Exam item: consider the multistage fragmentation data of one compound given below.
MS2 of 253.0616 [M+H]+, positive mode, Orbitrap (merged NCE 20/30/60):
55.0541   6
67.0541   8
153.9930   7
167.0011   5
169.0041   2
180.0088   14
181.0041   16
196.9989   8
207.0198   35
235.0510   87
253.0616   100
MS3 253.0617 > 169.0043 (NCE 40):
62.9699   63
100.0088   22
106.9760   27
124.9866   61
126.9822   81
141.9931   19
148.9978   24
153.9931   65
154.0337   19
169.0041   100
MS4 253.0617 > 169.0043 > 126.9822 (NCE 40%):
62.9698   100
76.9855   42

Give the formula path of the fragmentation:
C9H12F3N2OS+ -(C5H8O)-> C4H4F3N2S+ -(CH2N2)-> C3H2F3S+
Give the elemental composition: C9H11F3N2OS. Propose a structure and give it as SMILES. OC1CCCN(c2ncc(C(F)(F)F)s2)C1.
